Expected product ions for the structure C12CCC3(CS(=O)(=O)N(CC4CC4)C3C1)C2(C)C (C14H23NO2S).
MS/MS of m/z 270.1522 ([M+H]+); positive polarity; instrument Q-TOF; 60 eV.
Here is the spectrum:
strong [above 30% of base peak]: 77.039 [C6H5+] 79.055 [C6H7+] 91.055 [C7H7+] 93.070 [C7H9+] 105.070 [C8H9+] 107.086 [C8H11+]. medium [5-30%]: 65.039 [C5H5+] 67.054 [C5H7+] 81.070 [C6H9+] 109.101 [C8H13+]. weak [below 5%]: 96.080 [C6H10N+] 119.086 [C9H11+].
